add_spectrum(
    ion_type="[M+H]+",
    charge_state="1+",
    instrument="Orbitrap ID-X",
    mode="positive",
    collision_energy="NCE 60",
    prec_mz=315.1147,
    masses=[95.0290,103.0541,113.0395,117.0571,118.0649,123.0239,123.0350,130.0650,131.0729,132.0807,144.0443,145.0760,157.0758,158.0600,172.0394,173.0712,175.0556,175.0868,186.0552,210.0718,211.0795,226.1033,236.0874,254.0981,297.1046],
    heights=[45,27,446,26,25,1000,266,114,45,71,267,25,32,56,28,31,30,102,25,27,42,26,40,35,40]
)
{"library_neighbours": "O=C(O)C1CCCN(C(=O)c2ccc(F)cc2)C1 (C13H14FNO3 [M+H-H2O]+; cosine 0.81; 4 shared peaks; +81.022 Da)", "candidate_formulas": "C18H19O3P (+0.8 ppm), C17H15FN2O3 (+2.4 ppm), C14H22ClF3S (-2.7 ppm), C9H19FN4O5S (+4.5 ppm); 26 CHNOPSFCl formulas within 5 ppm", "formula": "C17H15FN2O3", "fragments": "211.0795 C14H10FN+, 175.0868 C10H11N2O+, 158.0600 C10H8NO+, 132.0807 C9H10N+, 131.0729 C9H9N+, 130.0650 C9H8N+, 123.0239 C7H4FO+, 95.0290 C6H4F+", "smiles": "Cn1cc(C=CC(=O)c2cccc(F)c2)cc1C=CC(=O)NO"}
